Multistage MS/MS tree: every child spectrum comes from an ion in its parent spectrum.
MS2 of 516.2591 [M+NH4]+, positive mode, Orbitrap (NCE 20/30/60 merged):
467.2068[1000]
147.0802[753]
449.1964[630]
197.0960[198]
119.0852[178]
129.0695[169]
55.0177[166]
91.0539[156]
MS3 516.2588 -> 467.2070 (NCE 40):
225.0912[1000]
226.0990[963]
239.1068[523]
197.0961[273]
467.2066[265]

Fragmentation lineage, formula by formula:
C28H38NO8+ -(CH7NO)-> C27H31O7+
Formula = C28H34O8
Class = Triterpenoids
Smiles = COC(=O)CC1C2(C)C3=C(C)C(c4ccoc4)CC3OC2C(O)C2C(C)(C(=O)OC)C=CC(=O)C21C
Name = Deacetylnimbin
Reported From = Azadirachta indica
